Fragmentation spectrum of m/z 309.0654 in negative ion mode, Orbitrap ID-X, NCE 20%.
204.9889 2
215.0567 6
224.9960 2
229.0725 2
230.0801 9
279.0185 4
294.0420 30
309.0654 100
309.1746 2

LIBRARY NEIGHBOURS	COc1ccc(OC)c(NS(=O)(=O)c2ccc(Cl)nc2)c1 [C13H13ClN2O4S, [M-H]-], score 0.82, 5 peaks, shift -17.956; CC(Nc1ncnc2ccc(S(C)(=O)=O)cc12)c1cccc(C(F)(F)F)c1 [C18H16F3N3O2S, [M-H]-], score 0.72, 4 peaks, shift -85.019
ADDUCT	[M-H]-
FORMULA	C12H14N4O4S
FRAGMENTS	294.0420 C11H10N4O4S-; 279.0185 C10H7N4O4S-
NEUTRAL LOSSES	CH3 (a methyl radical) to 294.0420
NAME	Sulfadoxine
SMILES	COc1ncnc(NS(=O)(=O)c2ccc(N)cc2)c1OC
